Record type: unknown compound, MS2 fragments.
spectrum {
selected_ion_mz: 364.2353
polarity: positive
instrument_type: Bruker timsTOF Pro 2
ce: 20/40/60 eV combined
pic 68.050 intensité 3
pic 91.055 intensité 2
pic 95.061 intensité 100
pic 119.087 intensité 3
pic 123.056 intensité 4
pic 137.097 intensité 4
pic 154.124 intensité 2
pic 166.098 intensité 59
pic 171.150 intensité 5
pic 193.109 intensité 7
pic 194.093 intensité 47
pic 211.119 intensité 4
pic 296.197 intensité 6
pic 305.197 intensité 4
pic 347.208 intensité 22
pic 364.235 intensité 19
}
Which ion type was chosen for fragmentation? [M+H]+. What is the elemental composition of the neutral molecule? C18H29N5O3. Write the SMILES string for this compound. n1cccn1C(C)C(=O)N(C)CC(=O)NC(CC(N)=O)C1CCCCC1.
